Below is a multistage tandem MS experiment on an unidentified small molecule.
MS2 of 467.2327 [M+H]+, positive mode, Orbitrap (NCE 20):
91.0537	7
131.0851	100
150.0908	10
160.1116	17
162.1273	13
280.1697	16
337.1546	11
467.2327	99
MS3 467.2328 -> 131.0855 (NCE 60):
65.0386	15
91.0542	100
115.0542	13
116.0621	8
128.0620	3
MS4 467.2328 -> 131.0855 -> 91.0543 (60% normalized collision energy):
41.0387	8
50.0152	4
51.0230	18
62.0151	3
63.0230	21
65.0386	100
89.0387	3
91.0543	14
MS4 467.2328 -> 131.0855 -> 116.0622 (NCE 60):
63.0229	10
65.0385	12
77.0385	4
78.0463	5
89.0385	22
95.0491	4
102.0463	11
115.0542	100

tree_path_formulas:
C30H31N2O3+ -(C20H20N2O3)-> C10H11+ -(C3H4)-> C7H7+
C30H31N2O3+ -(C20H20N2O3)-> C10H11+ -(CH3)-> C9H8+
What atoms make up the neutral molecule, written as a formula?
C30H30N2O3
Inferred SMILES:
CN(C(=O)C1C2C3C=CC(C4C(=O)N(Cc5ccccc5)C(=O)C34)C12)C1CC(c2ccccc2)C1
